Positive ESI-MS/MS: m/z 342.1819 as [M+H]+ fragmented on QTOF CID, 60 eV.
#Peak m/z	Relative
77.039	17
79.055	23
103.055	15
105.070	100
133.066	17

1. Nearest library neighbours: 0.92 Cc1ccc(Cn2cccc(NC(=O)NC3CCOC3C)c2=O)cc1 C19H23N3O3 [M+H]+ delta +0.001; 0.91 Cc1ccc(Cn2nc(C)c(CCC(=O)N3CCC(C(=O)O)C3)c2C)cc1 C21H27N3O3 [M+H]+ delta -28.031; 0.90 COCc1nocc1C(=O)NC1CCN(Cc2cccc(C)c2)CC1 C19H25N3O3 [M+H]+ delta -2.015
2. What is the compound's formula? C19H23N3O3
3. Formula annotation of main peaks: 133.066 C9H9O+; 105.070 C8H9+; 103.055 C8H7+; 77.039 C6H5+
4. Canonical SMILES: Cc1cc(C(=O)N2CCCC(NC(=O)c3c(C)cccc3C)C2)on1
5. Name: 2,6-dimethyl-N-[(3R)-1-(3-methyl-1,2-oxazole-5-carbonyl)piperidin-3-yl]benzamide
